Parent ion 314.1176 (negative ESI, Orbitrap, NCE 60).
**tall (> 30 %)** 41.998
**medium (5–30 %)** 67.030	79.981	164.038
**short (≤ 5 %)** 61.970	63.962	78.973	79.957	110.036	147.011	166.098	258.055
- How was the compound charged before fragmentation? [M-H]-
- Formula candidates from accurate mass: C13H21N3O4S (-1.3 ppm), C11H15F2N7O2 (-2.1 ppm), C10H19F2N3O6 (+2.2 ppm), C13H24ClF2NOS (+4.3 ppm), C19H16F3N (+4.4 ppm); 22 CHNOPSFCl formulas within 5 ppm
- Based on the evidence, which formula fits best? C13H21N3O4S
- What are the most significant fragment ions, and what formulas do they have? 164.038 C5H10NO3S-, 79.981 H2NO2S-, 41.998 CNO-
- Write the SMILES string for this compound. CC(C)(C)n1cc(C(=O)NS(=O)(=O)C2CCCOC2)cn1
